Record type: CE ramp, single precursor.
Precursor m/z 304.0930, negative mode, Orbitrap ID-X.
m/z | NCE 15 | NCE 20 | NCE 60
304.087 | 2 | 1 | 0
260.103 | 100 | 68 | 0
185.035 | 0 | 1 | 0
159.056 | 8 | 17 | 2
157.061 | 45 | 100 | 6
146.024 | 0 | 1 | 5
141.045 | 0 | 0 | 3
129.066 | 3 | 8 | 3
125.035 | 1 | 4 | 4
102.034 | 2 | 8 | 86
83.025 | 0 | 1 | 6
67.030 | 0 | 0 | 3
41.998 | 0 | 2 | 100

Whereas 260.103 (C13H14N3O3-) is the most intense fragment under gentle conditions, 41.998 (CNO-) prevails under harsh ones.
Q: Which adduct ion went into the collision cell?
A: [M-H]-
Q: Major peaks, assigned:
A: 260.103 C13H14N3O3-; 159.056 C9H7N2O-; 41.998 CNO-
Q: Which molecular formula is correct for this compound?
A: C14H15N3O5
Q: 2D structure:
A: COCCNC(=O)Cn1nc(C(=O)O)c2ccccc2c1=O
